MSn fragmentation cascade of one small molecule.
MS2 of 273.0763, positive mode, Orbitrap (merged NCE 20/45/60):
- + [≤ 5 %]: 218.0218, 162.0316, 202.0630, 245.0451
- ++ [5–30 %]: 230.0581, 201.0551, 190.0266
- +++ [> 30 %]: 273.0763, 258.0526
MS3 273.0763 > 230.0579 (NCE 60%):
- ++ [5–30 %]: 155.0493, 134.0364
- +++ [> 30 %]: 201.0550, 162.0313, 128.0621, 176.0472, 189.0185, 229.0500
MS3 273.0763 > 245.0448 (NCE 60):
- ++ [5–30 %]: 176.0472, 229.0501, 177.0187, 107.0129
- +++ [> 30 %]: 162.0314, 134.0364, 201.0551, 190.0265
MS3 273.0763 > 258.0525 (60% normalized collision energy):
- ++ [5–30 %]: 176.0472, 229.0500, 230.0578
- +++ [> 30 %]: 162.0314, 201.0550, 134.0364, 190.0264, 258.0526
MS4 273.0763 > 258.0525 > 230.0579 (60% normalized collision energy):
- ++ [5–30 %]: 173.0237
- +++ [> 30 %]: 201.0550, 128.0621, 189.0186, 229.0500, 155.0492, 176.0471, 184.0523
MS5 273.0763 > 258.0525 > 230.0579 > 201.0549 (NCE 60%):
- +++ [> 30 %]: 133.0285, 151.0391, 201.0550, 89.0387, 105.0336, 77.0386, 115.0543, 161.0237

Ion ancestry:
C15H13O5+ -(C2H3O)-> C13H10O4+
C15H13O5+ -(C2H4)-> C13H9O5+
C15H13O5+ -(CH3)-> C14H10O5+ -(CO)-> C13H10O4+ -(CHO)-> C12H9O3+
Question: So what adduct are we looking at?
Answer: [M+H-H2O]+
Question: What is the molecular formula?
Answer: C15H14O6
Question: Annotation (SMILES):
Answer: COc1cc(O)cc2cc3c(c(O)c12)C(=O)CC(C)(O)O3
Question: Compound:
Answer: O8-Demethylfonsecin B
Question: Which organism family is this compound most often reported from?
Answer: Trichocomaceae
